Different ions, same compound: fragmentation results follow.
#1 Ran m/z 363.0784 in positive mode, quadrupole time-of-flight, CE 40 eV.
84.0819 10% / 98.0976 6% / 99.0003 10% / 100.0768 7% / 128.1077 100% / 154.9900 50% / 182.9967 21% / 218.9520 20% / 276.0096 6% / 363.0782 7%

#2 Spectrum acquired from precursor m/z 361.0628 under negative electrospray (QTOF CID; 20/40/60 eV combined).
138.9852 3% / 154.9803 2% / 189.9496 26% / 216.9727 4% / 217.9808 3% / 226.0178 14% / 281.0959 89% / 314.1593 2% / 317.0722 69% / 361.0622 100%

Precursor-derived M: 362.0711 from 363.0784 as [M+H]+, 362.0701 from 361.0628 as [M-H]-.
Molecular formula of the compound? C14H19ClN2O5S. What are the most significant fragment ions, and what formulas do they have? from the [M+H]+ precursor, 218.9520 C7H4ClO4S+; 154.9900 C7H4ClO2+; 128.1077 C7H14NO+; 100.0768 C5H10NO+; 84.0819 C5H10N+. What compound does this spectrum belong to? 2-chloro-4-{[1-(morpholin-4-yl)propan-2-yl]sulfamoyl}benzoic acid. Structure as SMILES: CC(CN1CCOCC1)NS(=O)(=O)c1ccc(C(=O)O)c(Cl)c1.
